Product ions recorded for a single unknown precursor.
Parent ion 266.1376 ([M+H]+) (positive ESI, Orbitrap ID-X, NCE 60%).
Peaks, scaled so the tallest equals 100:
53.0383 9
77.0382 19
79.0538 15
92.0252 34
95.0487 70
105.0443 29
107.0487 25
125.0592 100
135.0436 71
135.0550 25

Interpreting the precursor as [M+H]+ gives M = 266.1376 - 1.0073, i.e. 265.1303 Da.
Of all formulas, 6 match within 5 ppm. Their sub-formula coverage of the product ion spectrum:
C8H20N5O3P -0.2 ppm, 57%
C7H16FN7O3 +1.7 ppm, 75%
C14H19NO4 -4.1 ppm, 86%
On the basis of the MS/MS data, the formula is C14H19NO4 (-4.1 ppm; 6 rings and double bonds).
What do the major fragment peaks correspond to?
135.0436 C8H7O2+, loss of C6H13NO2; methylenedioxybenzyl or methoxybenzoyl
125.0592 C7H9O2+, loss of C7H11NO2
107.0487 C7H7O+, loss of C7H13NO3
95.0487 C6H7O+, loss of C8H13NO3
92.0252 C6H4O+, loss of C8H16NO3
79.0538 C6H7+, loss of C8H13NO4
77.0382 C6H5+, loss of C8H15NO4; phenyl
Which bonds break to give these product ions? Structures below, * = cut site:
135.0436 *C(=O)c1cccc(OC)c1
107.0487 *c1cccc(OC)c1
92.0252 *Oc1cccc(*)c1
79.0538 *c1cccc(*)c1
Assigned: N-(3-methoxybenzoyl)leucine / C14H19NO4 / COc1cccc(C(=O)NC(CC(C)C)C(=O)O)c1
